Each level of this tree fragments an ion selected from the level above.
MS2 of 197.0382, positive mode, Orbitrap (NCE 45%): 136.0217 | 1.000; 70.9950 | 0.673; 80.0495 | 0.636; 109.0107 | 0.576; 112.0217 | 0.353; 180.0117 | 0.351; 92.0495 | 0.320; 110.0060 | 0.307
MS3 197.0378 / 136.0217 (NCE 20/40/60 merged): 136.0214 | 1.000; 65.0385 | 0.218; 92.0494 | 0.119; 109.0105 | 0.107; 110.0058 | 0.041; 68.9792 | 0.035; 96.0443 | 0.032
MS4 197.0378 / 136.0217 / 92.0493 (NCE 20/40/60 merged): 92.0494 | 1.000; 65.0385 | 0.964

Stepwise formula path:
C8H9N2O2S+, minus CH3NO2 gives C7H6NS+, minus CS gives C6H6N+
- Selected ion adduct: [M+H]+
- Predicted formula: C8H8N2O2S
- SMILES: Cc1nn(C)c2sc(C(=O)O)cc12
